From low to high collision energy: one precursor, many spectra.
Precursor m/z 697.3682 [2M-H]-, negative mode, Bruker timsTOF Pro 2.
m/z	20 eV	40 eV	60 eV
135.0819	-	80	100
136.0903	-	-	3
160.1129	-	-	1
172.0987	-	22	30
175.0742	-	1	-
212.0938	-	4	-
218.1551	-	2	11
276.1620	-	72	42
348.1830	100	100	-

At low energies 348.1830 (C19H26NO5-) dominates the spectrum; 135.0819 (C9H11O-) does so at high energies.
- What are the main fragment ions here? 348.1830 C19H26NO5-; 276.1620 C16H22NO3-; 218.1551 C14H20NO-; 172.0987 C8H14NO3-; 135.0819 C9H11O-
- So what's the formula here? C19H27NO5
- Propose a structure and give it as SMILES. Cc1cc(C)c(OCC(=O)N(CCC(=O)O)C2CCOCC2)c(C)c1
- Molecule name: 3-[N-(oxan-4-yl)-2-(2,4,6-trimethylphenoxy)acetamido]propanoic acid
